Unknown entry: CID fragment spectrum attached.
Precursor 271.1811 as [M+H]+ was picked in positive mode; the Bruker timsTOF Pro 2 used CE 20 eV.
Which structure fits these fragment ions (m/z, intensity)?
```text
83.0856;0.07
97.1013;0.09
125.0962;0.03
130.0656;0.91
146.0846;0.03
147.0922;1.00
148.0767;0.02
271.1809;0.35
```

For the [M+H]+ case the neutral comes to 271.1811 - 1.0073 = 270.1738 Da.
Of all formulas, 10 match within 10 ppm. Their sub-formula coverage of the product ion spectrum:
C17H22N2O +2.3 ppm, 100%
C7H20F2N8O +3.7 ppm, 56%
C7H23FN8S -4.5 ppm, 55%
C10H19FN8 +8.0 ppm, 57%
Taking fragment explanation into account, C17H22N2O ranks highest (+2.3 ppm; RDBE 8).
Main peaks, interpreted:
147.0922 C9H11N2+, loss of C8H12O
146.0846 C9H10N2+, loss of C8H13O
130.0656 C9H8N+, loss of C8H15NO
97.1013 C7H13+, loss of C10H10N2O
83.0856 C6H11+, loss of C11H12N2O
Fragments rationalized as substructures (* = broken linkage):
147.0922 *Nc1c(C)[nH]c2ccccc12
146.0846 *Nc1c(C)[nH]c2ccccc12
130.0656 *c1c(C)[nH]c2ccccc12
97.1013 *CC1(C)CCCC1
Final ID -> Cc1[nH]c2ccccc2c1NC(=O)CC1(C)CCCC1 | C17H22N2O
